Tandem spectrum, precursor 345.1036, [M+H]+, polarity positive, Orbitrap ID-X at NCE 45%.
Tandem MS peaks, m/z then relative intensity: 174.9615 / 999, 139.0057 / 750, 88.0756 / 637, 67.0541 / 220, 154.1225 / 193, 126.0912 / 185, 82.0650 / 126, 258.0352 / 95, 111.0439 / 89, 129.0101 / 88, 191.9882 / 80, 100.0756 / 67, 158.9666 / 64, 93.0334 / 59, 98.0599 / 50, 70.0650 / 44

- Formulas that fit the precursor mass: C15H21ClN2O3S (+0.5 ppm), C11H11F3N8O2 (+1.8 ppm), C16H16F4N2S (-2.1 ppm), C13H23ClFO5P (+2.2 ppm), C18H14F2N2O3 (-2.7 ppm); 46 CHNOPSFCl formulas within 5 ppm
- Molecular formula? C15H21ClN2O3S
- Parent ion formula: C15H22ClN2O3S+
- SMILES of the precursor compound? O=S(=O)(NCC1(N2CCOCC2)CCC1)c1ccccc1Cl
